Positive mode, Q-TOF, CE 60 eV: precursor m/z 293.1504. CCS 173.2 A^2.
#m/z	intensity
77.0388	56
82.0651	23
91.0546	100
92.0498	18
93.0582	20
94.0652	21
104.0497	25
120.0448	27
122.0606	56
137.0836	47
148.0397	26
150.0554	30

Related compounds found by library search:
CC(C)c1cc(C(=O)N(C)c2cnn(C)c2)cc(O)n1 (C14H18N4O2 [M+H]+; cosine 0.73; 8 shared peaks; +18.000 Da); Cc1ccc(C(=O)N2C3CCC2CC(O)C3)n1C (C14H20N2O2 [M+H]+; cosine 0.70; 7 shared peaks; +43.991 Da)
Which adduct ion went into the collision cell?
[M+H]+
Neutral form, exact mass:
292.1423
Based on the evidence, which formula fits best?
C15H20N2O4
Annotated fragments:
150.0554 C8H8NO2+; 137.0836 C8H11NO+; 122.0606 C7H8NO+; 120.0448 C7H6NO+; 77.0388 C6H5+
Which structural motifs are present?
carboxylic acid, amide, pyridine, pyrrolidine
Write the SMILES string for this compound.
CC(C)c1cc(C(=O)N2CC(C)C(C(=O)O)C2)cc(O)n1
